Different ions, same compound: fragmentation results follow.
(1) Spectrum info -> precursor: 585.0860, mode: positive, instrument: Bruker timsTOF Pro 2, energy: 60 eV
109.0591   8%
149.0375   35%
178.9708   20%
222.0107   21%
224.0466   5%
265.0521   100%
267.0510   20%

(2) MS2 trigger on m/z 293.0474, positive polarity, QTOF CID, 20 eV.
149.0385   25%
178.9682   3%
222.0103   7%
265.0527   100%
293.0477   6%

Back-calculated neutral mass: 292.0394 from 585.0860 as [2M+H]+, 292.0401 from 293.0474 as [M+H]+.
Question: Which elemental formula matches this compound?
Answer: C9H13ClN4O3S
Question: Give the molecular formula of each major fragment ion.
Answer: from the [2M+H]+ precursor, 265.0521 C8H14ClN4O2S+; 149.0375 C4H9N2O2S+
Question: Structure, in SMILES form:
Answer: O=S(=O)(c1c(Cl)cnn1C)N1CCNC(=O)C1C
